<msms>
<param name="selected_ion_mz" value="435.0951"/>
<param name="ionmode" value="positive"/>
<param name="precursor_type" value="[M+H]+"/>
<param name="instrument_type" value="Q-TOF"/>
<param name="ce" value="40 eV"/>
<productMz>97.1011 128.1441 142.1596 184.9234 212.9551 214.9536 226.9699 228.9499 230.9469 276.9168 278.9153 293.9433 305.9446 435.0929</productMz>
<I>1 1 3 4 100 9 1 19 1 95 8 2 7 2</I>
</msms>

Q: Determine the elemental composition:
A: C17H27BrN2O4S
Q: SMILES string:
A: C(C)C(CC)C(CNS(=O)(=O)c1cc2c(cc1Br)OCCO2)N(C)C
